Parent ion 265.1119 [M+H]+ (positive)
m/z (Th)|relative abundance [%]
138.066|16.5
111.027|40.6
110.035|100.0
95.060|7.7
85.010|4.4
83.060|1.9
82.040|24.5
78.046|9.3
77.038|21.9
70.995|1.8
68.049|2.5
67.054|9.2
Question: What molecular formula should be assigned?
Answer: C12H16N4OS
Question: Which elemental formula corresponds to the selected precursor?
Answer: C12H17N4OS+
Question: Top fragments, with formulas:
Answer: 111.027 C6H7S+, 110.035 C4H4N3O+, 82.040 C3H4N3+
Question: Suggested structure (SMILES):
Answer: CCn1cc(NC(=O)NC(C)c2cccs2)cn1
Question: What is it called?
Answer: 3-(1-ethyl-1H-pyrazol-4-yl)-1-[1-(thiophen-2-yl)ethyl]urea
Question: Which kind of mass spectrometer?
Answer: Bruker timsTOF Pro 2
Question: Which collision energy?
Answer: 60 eV
Question: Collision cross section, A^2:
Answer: 164.5
